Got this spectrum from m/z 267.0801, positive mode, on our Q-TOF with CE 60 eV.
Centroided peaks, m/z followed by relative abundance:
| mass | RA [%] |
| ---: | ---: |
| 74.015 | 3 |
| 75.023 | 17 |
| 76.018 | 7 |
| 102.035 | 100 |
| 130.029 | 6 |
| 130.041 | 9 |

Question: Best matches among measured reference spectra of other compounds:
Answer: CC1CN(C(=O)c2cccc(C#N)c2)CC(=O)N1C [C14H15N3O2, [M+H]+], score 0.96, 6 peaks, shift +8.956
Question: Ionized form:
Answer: [M+H]+
Question: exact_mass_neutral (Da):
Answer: 266.0725
Question: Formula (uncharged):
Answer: C12H14N2O3S
Question: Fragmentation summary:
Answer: 130.041 C9H6O+, 130.029 C8H4NO+, 102.035 C7H4N+, 75.023 C6H3+, 74.015 C6H2+
Question: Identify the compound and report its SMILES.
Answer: CC(CS(C)(=O)=O)NC(=O)c1ccc(C#N)cc1
Question: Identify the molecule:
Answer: 4-cyano-N-(1-methanesulfonylpropan-2-yl)benzamide
